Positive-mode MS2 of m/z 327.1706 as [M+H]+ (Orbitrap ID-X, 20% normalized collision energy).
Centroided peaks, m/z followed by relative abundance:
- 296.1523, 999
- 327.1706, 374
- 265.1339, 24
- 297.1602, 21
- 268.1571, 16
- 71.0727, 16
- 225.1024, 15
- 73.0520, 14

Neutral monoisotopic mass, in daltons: 326.1630. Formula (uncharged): C19H22N2O3. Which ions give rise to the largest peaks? 296.1523 C18H20N2O2+. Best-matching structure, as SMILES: CCC1=NC2CC3(C(=O)N(OC)c4ccccc43)C3CC1C2CO3. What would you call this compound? Humantenmine. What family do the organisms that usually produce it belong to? Gelsemiaceae.
